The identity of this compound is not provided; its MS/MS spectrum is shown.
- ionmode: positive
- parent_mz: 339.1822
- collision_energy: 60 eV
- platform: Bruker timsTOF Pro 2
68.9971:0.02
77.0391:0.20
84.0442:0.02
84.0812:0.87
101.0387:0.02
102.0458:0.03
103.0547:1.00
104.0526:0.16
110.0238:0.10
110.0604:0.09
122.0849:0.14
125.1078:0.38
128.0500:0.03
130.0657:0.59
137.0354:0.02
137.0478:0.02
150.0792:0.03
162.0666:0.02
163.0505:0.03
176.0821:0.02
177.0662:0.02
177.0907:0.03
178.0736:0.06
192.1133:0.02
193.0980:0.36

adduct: [M+H]+
precursor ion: C19H23N4O2+
fragments: 193.0980 C10H13N2O2+, 178.0736 C9H10N2O2+, 130.0657 C9H8N+, 128.0500 C9H6N+, 125.1078 C7H13N2+, 122.0849 C7H10N2+, 103.0547 C8H7+, 77.0391 C6H5+
formula: C19H22N4O2
smiles: CC(C)(C)c1nc(C)c(C(=O)NC(C)c2cccc(C#N)c2)c(=O)[nH]1
